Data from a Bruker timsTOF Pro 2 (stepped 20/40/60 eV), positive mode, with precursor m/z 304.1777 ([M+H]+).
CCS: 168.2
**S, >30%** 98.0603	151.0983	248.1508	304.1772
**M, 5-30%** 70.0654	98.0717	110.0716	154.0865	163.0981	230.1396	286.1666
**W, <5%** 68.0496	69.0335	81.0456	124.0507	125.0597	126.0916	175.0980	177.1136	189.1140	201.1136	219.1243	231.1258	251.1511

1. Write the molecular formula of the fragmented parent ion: C15H22N5O2+
2. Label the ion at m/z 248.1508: C12H18N5O+
3. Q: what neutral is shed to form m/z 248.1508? C3H4O
4. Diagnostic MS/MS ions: 70.0654 = pyrrolinium (proline/pyrrolidine immonium)
5. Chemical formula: C15H21N5O2
6. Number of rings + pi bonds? 8
7. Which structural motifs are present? amide; nitrile; pyrrolidine; pyrazole
8. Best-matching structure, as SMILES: CCC(=O)N1CCC(C(=O)Nc2cc(C)n(CCC#N)n2)C1
9. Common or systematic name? N-[1-(2-cyanoethyl)-5-methyl-1H-pyrazol-3-yl]-1-propanoylpyrrolidine-3-carboxamide
